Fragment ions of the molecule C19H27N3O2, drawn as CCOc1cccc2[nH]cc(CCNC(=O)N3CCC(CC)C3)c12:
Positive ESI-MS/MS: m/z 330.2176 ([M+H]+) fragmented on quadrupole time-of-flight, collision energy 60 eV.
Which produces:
strong (>30%): 115.055 [C9H7+] 130.066 [C9H8N+] 131.073 [C9H9N+] 132.081 [C9H10N+] 159.068 [C10H9NO+] 160.076 [C10H10NO+]
medium (5-30%): 91.055 100.113 [C6H14N+] 127.055 [C10H7+] 128.059 142.065 [C10H8N+] 143.073 [C10H9N+] 144.081 [C10H10N+] 158.060 [C10H8NO+]
Collision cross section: 174.8
